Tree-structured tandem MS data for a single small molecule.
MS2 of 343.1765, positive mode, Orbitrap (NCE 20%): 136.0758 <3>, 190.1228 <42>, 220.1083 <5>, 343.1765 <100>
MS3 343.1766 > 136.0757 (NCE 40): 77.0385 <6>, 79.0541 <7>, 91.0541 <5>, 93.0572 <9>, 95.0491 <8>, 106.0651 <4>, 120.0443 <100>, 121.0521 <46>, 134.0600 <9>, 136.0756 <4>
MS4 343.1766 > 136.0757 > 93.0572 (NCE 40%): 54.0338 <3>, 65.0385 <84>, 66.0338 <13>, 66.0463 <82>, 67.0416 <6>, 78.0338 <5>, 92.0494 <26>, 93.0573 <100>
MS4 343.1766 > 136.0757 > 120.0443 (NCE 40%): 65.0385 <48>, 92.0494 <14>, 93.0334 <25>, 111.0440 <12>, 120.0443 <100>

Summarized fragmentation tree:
C18H23N4O3+ -(C10H13N3O2)-> C8H10NO+ -(C2H3O)-> C6H7N+
C18H23N4O3+ -(C10H13N3O2)-> C8H10NO+ -(CH4)-> C7H6NO+
Precursor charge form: [M+H]+
State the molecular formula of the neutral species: C18H22N4O3
What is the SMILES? COc1ccccc1N1CCC(NC(=O)c2ccc(=O)n(C)n2)CC1
